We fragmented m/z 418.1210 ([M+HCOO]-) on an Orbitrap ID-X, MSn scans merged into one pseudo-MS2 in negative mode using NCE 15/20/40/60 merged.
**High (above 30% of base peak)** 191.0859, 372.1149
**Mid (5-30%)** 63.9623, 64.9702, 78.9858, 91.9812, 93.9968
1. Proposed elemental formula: C16H24ClN3O3S
2. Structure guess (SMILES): N(CC1CCCCN1C(=O)NCCc1ccc(Cl)cc1)S(C)(=O)=O
